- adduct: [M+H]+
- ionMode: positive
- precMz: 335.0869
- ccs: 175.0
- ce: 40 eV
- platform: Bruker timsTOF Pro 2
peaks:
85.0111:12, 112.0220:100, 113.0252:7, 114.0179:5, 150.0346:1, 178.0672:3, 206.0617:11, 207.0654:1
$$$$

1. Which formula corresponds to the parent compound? C16H15FN2O3S
2. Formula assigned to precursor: C16H16FN2O3S+
3. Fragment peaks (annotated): 206.0617 C11H9FNO2+, 178.0672 C10H9FNO+, 112.0220 C5H6NS+
4. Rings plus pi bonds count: 10
5. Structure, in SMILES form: C(OC(=O)c1cc(N2CCCC2=O)ccc1F)c1scnc1C
